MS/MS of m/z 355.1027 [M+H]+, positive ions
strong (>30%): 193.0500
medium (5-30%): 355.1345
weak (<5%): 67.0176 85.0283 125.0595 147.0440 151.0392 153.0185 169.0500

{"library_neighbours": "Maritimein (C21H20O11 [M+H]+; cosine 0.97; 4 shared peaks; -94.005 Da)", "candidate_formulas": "C11H15N8O4P (+0.1 ppm), C13H18F3N2O4P (-0.6 ppm), C16H18O9 (+1.0 ppm), C9H15F5N4O5 (-2.4 ppm); 57 CHNOPSFCl formulas within 5 ppm", "formula": "C16H18O9", "fragments": "193.0500 C10H9O4+", "neutral_losses": "C6H10O5 (an anhydrohexose) to 193.0500", "rdbe": "8", "np_class": "Polyketides; Chromanes", "smiles": "Cc1cc(=O)c2c(O)cc(OC3OC(CO)C(O)C(O)C3O)cc2o1", "name": "Undulatoside A", "instrument": "Orbitrap ID-X", "collision_energy": "stepped or merged NCE 15/20/60"}
